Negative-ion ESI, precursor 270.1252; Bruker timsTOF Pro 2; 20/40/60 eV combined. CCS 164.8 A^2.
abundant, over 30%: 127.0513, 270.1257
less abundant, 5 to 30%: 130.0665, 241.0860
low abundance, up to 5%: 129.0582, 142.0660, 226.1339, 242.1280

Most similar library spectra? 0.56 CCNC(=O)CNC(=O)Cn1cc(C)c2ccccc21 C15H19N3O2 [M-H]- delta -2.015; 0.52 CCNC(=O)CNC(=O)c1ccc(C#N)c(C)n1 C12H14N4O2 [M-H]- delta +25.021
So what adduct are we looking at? [M-H]-
Q: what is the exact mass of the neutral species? 271.1321
Assigned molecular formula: C15H17N3O2
Write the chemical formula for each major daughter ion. 241.0860 C13H11N3O2-; 142.0660 C10H8N-; 130.0665 C9H8N-; 129.0582 C9H7N-; 127.0513 C5H7N2O2-
SMILES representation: CCC1NC(=O)N(CCc2cc3ccccc3[nH]2)C1=O
